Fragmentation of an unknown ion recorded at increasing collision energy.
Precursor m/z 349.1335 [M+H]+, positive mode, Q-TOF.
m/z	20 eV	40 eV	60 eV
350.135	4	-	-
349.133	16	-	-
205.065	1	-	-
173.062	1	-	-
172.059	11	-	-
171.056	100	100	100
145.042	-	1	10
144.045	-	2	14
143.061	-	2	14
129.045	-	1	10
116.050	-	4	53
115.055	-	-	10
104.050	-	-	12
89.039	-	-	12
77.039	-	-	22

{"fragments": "171.056 C10H7N2O+, 145.042 C5H9N2OS+, 143.061 C9H7N2+, 77.039 C6H5+", "formula": "C16H20N4O3S", "smiles": "S(C)(=O)(=O)NC1CCN(C(=O)c2cnn(-c3ccccc3)c2)CC1"}
